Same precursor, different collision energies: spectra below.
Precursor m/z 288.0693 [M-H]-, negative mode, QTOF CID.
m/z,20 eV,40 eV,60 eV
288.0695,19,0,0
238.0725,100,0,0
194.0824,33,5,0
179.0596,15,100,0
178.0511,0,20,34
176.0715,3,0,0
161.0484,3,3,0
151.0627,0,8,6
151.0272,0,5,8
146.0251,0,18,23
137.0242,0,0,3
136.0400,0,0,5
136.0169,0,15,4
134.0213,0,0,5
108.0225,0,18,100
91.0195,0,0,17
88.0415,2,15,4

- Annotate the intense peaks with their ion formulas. 238.0725 C11H12NO5-; 194.0824 C10H12NO3-; 178.0511 C9H8NO3-; 146.0251 C8H4NO2-; 91.0195 C6H3O-; 88.0415 C3H6NO2-
- Top-ranked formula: C12H13F2NO5
- Name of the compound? (2R)-2-{[2-(difluoromethoxy)-3-methoxyphenyl]formamido}propanoic acid
- Inferred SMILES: COc1cccc(C(=O)NC(C)C(=O)O)c1OC(F)F
